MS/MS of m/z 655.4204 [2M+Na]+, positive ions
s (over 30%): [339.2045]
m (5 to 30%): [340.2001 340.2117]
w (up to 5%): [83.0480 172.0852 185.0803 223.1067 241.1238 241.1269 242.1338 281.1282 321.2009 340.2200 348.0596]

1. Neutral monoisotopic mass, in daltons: 316.2151
2. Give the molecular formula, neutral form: C19H28N2O2
3. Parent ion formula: C38H56N4NaO4+
4. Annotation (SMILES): Cc1ccc(NC(=O)CN(C2CC2)C2CCCCC2O)c(C)c1
5. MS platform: Bruker timsTOF Pro 2
6. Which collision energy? 60 eV
7. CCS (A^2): 256.6
